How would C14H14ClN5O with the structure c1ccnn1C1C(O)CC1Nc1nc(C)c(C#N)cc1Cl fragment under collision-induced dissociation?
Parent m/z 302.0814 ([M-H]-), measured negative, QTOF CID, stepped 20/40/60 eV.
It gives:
strong (>30%): 166.018 [C7H5ClN3-] 130.042 [C7H4N3-] 192.034 [C9H7ClN3-] 284.071 [C14H11ClN5-]
medium (5-30%): 302.082 [C14H13ClN5O-] 165.023 [C8H6ClN2-] 129.034 177.010
weak (<5%): 89.015 [C5HN2-] 248.094 [C14H10N5-] 156.057 [C9H6N3-] 258.056 [C12H9ClN5-]
CCS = 167.7
